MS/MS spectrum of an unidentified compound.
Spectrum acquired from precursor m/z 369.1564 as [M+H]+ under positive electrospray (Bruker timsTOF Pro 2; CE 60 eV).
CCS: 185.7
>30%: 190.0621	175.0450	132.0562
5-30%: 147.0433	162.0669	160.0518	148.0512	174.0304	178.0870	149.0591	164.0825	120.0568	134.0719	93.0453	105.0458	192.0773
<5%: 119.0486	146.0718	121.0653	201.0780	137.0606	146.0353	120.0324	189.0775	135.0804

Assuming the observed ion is [M+H]+, M is 369.1564 - 1.0073 = 368.1491 Da.
Candidate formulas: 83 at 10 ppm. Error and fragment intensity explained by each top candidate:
C12H20N10O2S 0.0 ppm, 100%
C16H21FN4O5 -1.3 ppm, 100%
C19H20N4O4 +1.8 ppm, 100%
C13H21N8O3P +4.6 ppm, 100%
Fragment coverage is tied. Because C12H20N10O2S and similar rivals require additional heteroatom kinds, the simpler C19H20N4O4 is chosen (+1.8 ppm; RDBE 12).
Taking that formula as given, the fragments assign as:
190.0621 C9H8N3O2+, loss of C10H13NO2
178.0870 C10H12NO2+, loss of C9H9N3O2
174.0304 C8H4N3O2+, loss of C11H17NO2
162.0669 C8H8N3O+, loss of C11H13NO3
160.0518 C8H6N3O+, loss of C11H15NO3
148.0512 C7H6N3O+, loss of C12H15NO3
132.0562 C7H6N3+, loss of C12H15NO4
For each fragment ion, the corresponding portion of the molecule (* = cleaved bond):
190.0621 *C(=O)c1cnc2c(cnn2C)c1OC
178.0870 *N1CCOc2cc(OC)ccc2C1
162.0669 *c1cnc2c(cnn2C)c1OC
160.0518 *c1cnc2c(cnn2C)c1OC
It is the C19H20N4O4 compound drawn as COc1ccc2c(c1)OCCN(C(=O)c1cnc3c(cnn3C)c1OC)C2.
Remember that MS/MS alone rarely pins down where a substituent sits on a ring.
